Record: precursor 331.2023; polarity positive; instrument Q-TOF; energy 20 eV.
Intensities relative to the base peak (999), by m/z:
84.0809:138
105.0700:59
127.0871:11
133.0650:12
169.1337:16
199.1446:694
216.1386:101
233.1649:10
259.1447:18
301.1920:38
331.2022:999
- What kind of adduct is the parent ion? [M+H]+
- Formula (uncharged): C19H26N2O3
- Connectivity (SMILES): CC1(C(=O)NC2CCN(C(=O)CCc3ccccc3)CC2)COC1
